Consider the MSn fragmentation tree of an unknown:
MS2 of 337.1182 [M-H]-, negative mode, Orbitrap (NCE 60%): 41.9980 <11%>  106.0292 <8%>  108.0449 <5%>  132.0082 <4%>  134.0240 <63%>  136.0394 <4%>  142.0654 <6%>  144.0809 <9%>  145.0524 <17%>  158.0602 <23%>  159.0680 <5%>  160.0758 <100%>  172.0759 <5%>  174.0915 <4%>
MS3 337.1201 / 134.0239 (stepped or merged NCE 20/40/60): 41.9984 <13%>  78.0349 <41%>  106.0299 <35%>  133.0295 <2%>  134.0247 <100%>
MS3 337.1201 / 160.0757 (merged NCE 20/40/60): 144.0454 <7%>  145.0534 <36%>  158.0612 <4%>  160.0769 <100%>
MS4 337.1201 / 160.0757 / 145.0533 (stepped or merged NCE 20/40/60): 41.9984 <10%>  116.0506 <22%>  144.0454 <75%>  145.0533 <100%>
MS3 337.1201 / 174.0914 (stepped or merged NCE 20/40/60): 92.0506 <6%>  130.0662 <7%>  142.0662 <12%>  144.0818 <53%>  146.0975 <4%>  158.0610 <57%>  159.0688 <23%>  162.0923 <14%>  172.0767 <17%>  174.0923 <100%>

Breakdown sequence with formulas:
C19H17N2O4-, minus C12H13NO2 gives C7H4NO2-
C19H17N2O4-, minus C9H7NO3 gives C10H10NO-, minus CH3 gives C9H7NO-
C19H17N2O4-, minus C8H5NO3 gives C11H12NO-
Q: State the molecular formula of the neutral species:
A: C19H18N2O4
Q: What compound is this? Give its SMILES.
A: CC1(C)C(=O)N(CC(=O)Nc2ccc3c(c2)OCO3)c2ccccc21
Q: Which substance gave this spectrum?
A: N-(2H-1,3-BENZODIOXOL-5-YL)-2-(3,3-DIMETHYL-2-OXO-2,3-DIHYDRO-1H-INDOL-1-YL)ACETAMIDE
